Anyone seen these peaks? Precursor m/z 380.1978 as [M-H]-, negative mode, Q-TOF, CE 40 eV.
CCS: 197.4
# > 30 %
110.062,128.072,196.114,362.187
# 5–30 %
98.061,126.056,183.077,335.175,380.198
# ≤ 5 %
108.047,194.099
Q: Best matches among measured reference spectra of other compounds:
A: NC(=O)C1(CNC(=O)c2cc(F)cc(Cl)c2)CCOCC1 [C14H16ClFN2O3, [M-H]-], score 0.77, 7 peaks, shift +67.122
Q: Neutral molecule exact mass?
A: 381.2052
Q: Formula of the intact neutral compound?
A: C22H27N3O3
Q: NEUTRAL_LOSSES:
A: H2O (water) to 362.187, CH3NO (formamide (or NH3 + CO)) to 335.175
Q: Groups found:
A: amide, benzene ring, pyridine
Q: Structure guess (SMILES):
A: Cc1ccc2nc3c(c(C(=O)NCC4(C(N)=O)CCOCC4)c2c1)CCCC3
Q: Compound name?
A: N-[(4-carbamoyloxan-4-yl)methyl]-7-methyl-1,2,3,4-tetrahydroacridine-9-carboxamide
